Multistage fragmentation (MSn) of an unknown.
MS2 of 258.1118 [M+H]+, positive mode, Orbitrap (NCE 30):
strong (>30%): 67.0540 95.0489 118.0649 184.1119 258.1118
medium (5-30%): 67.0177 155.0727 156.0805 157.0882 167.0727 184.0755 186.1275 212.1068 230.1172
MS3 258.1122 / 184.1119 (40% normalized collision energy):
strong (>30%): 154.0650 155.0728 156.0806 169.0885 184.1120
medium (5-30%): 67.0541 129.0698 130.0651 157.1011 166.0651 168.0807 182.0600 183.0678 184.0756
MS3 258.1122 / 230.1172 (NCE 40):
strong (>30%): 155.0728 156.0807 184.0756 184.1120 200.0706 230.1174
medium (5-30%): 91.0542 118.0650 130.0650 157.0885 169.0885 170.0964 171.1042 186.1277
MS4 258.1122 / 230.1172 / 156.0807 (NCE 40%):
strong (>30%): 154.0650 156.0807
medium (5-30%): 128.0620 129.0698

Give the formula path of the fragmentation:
C15H16NO3+, minus C2H2O3 gives C13H14N+
C15H16NO3+, minus CO gives C14H16NO2+, minus C3H6O2 gives C11H10N+
Formula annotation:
C15H15NO3
Which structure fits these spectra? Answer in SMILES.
O=C(O)C1CN(C(=O)C2CC23CC3)c2ccccc21
